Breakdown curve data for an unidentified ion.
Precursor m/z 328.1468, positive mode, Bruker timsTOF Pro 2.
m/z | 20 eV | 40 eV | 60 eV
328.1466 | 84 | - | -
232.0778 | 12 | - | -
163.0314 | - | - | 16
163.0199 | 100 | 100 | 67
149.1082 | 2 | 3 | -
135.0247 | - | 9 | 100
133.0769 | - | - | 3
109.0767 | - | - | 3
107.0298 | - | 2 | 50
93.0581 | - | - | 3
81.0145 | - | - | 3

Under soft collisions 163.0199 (C9H4FO2+) leads; under hard collisions 135.0247 (C8H4FO+) leads.
{"adduct": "[M+H]+", "fragments": "232.0778 C13H11FNO2+, 163.0199 C9H4FO2+, 135.0247 C8H4FO+, 107.0298 C7H4F+", "formula": "C18H18FN3O2", "smiles": "Cc1nn(C)cc1C1CCCN1C(=O)c1ccc(F)c2occc12"}
